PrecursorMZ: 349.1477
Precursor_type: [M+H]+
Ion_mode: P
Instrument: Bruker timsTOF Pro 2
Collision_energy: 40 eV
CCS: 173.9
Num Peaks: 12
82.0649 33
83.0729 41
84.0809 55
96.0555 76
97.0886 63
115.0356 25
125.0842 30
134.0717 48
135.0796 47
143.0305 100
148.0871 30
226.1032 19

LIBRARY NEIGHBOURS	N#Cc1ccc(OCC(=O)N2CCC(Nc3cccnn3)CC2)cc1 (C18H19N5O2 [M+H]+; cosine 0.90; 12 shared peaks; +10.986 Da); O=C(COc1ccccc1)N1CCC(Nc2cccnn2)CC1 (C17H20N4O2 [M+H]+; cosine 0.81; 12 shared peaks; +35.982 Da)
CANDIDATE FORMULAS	C9H20ClF3N8O (+1.0 ppm), C17H18F2N4O2 (+1.8 ppm), C20H17FN4O (+5.1 ppm), C16H26ClFN2OS (-9.8 ppm); 74 CHNOPSFCl formulas within 10 ppm
FORMULA	C17H18F2N4O2
FRAGMENTS	143.0305 C7H5F2O+, 97.0886 C6H11N+, 96.0555 C4H6N3+
DIAGNOSTIC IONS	84.0809 = tetrahydropyridinium (piperidine type)
SMILES	O=C(COc1ccc(F)cc1F)N1CCC(Nc2cccnn2)CC1
